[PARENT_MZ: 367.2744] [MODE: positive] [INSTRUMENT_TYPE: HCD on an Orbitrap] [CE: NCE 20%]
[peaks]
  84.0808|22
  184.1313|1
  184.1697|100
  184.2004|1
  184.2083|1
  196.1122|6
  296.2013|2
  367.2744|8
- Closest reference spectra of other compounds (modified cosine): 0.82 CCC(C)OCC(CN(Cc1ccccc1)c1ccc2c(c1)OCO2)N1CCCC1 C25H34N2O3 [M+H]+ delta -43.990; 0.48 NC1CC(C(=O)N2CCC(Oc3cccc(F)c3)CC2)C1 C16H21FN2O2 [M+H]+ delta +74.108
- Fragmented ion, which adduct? [M+H]+
- Possible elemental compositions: C24H34N2O (0.0 ppm), C16H38N4O3S (+1.8 ppm), C21H35FN2O2 (-3.1 ppm), C14H35FN8S (-5.0 ppm), C23H39ClO (-5.0 ppm); 10 CHNOPSFCl formulas within 5 ppm
- Deduce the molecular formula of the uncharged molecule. C24H34N2O
- Looking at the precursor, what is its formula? C24H35N2O+
- What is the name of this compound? bepridil
- Top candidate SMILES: CC(C)COCC(CN(Cc1ccccc1)c1ccccc1)N1CCCC1
